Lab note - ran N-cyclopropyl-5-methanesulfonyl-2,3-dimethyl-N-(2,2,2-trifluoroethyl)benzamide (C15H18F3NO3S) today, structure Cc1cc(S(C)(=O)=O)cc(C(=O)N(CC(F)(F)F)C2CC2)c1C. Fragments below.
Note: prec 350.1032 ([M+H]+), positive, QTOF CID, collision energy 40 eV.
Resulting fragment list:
strong (>30%): 121.065 183.048 188.968 211.043 [C10H11O3S+]
medium (5-30%): 91.054 104.062 [C8H8+] 185.046 213.042
weak (<5%): 77.039 [C6H5+] 103.055 [C8H7+] 120.058 135.080 [C9H11O+] 164.051 190.963
